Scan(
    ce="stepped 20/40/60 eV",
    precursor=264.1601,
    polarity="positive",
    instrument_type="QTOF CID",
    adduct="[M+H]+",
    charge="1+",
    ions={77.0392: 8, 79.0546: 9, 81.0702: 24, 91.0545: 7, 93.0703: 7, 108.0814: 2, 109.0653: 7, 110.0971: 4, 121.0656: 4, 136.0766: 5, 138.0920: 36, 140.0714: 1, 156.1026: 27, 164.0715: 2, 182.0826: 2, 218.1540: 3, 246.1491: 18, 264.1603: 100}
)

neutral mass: 263.1521
precursor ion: C15H22NO3+
fragments: 156.1026 C8H14NO2+, 138.0920 C8H12NO+, 81.0702 C6H9+
formula: C15H21NO3
rdbe: 6
groups: carboxylic acid; amide; piperidine
smiles: O=C(O)C1CC12CCN(C(=O)C1CC=CCC1)CC2
name: 6-(cyclohex-3-ene-1-carbonyl)-6-azaspiro[2.5]octane-1-carboxylic acid
